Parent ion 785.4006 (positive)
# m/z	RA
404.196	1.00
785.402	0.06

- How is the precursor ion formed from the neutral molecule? [2M+Na]+
- Which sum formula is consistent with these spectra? C22H27N3O3
- Annotated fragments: 404.196 C22H27N3NaO3+
- Ring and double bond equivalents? 11
- Which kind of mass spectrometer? Bruker timsTOF Pro 2
- CE: 20/40/60 eV combined
- CCS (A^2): 280.1
